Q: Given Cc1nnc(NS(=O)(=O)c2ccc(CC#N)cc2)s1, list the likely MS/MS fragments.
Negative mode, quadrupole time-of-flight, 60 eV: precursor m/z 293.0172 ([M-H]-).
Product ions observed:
data <- data.frame(mz = c(103.9702, 113.0053, 114.0357, 115.0433, 116.0508, 131.0374, 145.0403, 155.0492, 155.0582, 156.0582, 180.0085, 180.0151, 220.0196),
  intensity = c(26, 4, 4, 51, 100, 60, 11, 20, 6, 9, 3, 3, 16))
Ion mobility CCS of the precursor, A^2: 166.1
